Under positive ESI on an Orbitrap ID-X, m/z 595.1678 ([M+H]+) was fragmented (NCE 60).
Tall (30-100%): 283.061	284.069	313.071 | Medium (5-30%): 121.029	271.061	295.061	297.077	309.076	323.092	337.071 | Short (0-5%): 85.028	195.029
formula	C27H30O15
class	Flavonoid glycosides
np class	Shikimates and Phenylpropanoids > Flavonoids > Flavones
smiles	O=c1cc(-c2ccc(O)cc2)oc2c(C3OC(CO)C(O)C(O)C3OC3OC(CO)C(O)C(O)C3O)c(O)cc(O)c12
reported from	Cannabis sativa, Trollius ledebouri, among others
